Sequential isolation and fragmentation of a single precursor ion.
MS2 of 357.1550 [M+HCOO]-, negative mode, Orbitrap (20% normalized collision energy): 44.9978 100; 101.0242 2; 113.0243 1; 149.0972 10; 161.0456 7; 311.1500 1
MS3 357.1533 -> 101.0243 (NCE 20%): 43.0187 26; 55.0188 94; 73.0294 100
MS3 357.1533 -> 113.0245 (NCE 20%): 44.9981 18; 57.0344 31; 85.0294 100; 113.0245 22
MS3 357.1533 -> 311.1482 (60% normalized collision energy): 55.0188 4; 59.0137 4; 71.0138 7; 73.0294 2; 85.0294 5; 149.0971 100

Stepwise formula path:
C17H25O8- -(C13H20O5)-> C4H5O3-
C17H25O8- -(C12H20O5)-> C5H5O3-
C17H25O8- -(CH2O2)-> C16H23O6-
Q: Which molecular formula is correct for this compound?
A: C16H24O6
Q: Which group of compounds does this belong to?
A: Terpene glycosides
Q: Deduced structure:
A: Cc1ccc(C(C)C)c(OC2OC(CO)C(O)C(O)C2O)c1
Q: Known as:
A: Thymol beta-D-glucopyranoside
